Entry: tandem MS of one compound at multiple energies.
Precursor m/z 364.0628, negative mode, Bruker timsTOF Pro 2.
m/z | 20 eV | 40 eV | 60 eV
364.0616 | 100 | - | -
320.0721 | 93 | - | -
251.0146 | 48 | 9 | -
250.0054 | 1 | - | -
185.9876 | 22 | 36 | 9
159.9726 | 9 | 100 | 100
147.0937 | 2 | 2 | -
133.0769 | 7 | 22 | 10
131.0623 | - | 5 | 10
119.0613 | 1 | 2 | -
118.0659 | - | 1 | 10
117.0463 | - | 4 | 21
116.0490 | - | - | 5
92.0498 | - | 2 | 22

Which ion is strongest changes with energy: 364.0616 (C17H16Cl2N3O2-) at the low end, 159.9726 (C6H4Cl2N-) at the high end.
- which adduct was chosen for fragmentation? [M-H]-
- Annotated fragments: 320.0721 C16H16Cl2N3-, 185.9876 C8H6Cl2N-, 159.9726 C6H4Cl2N-, 133.0769 C8H9N2-, 131.0623 C8H7N2-, 117.0463 C7H5N2-, 92.0498 C6H6N-
- Predicted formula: C17H17Cl2N3O2
- SMILES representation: n1cccc(C(=O)O)c1CN1CCN(c2ccc(Cl)c(Cl)c2)CC1
